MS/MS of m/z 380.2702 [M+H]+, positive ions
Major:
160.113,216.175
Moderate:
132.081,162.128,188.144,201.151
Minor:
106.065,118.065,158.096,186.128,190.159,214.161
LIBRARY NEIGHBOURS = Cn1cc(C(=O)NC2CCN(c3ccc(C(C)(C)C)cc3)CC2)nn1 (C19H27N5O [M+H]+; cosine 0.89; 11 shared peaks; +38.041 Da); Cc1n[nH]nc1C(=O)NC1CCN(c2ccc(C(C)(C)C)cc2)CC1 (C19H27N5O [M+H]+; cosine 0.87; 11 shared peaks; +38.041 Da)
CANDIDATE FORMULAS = C24H33N3O (+1.5 ppm), C18H35F2N3O3 (-4.5 ppm), C20H39ClFNO2 (-6.4 ppm), C17H38N3O4P (+7.7 ppm); 18 CHNOPSFCl formulas within 10 ppm
FORMULA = C24H33N3O
PRECURSOR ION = C24H34N3O+
FRAGMENTS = 216.175 C15H22N+, 201.151 C14H19N+, 188.144 C13H18N+, 162.128 C11H16N+, 160.113 C11H14N+, 132.081 C9H10N+, 106.065 C7H8N+
SMILES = CC(C)(C)c1ccc(N2CCC(NC3CCOC3c3cccnc3)CC2)cc1
INSTRUMENT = Bruker timsTOF Pro 2
COLLISION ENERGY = 40 eV
CCS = 191.9
